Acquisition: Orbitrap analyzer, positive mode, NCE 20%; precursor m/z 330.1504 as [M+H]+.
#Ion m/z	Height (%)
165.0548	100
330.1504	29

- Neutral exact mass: 329.1427
- Which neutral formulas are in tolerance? C12H26ClFN3O2P (-1.2 ppm), C19H20FNO3 (+1.2 ppm), C14H21ClFN5O (+3.8 ppm); 23 CHNOPSFCl formulas within 5 ppm
- Identify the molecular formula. C19H20FNO3
- Predicted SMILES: COc1cccc(OC)c1C(=O)N1CCC(c2cccc(F)c2)C1
